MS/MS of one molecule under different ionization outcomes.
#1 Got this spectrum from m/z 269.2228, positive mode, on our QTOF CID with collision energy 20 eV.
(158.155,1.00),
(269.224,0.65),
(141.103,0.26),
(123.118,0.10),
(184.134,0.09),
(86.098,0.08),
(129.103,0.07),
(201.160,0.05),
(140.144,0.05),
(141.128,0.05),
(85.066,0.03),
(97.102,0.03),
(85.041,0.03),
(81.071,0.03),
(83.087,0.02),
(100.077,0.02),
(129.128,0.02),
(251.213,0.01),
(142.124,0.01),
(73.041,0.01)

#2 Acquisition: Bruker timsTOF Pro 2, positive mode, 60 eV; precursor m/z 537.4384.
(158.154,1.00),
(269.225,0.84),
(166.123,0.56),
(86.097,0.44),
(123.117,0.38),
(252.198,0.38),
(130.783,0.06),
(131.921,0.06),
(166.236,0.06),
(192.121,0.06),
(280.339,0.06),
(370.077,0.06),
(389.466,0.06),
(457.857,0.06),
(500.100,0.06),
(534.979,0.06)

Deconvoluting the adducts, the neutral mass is 268.2155 from 269.2228 as [M+H]+; 268.2156 from 537.4384 as [2M+H]+.
Formula: C15H28N2O2
Fragments: from the [M+H]+ precursor, 184.134 C10H18NO2+; 158.155 C9H20NO+; 141.103 C7H13N2O+; 123.118 C9H15+; 86.098 C5H12N+
Smiles: CC1CC1CNC(=O)NCC1CCOC1C(C)(C)C
